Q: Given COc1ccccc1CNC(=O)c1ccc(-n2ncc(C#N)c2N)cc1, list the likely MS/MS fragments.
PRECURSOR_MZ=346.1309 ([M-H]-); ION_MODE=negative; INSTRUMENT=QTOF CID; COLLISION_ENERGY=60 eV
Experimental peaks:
"mass/charge","intensity (%)","Annotation"
"90.0100","100","C4N3-"
"116.0384","18",""
"118.0303","2","C7H4NO-"
"181.0518","4","C10H5N4-"
"182.0593","15",""
CCS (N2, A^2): 194.8
